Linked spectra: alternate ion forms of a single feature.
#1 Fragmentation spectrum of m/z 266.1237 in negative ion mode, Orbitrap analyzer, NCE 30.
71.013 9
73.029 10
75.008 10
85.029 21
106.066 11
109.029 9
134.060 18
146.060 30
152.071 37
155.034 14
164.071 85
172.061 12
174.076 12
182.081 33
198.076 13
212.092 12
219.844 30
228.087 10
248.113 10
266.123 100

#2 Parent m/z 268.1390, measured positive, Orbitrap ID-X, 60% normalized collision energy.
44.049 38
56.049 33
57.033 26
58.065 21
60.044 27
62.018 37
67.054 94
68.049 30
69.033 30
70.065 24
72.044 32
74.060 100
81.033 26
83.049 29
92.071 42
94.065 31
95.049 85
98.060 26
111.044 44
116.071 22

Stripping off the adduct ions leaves 267.1310 from 266.1237 as [M-H]-, 267.1317 from 268.1390 as [M+H]+.
formula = C10H21NO7
fragments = from the [M+H]+ precursor, 111.044 C6H7O2+, 92.071 C3H10NO2+, 74.060 C3H8NO+, 56.049 C3H6N+, 44.049 C2H6N+
class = Organooxygen compounds / Alcohols and polyols
name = voglibose
smiles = OC1(CO)CC(NC(CO)CO)C(O)C(O)C1O
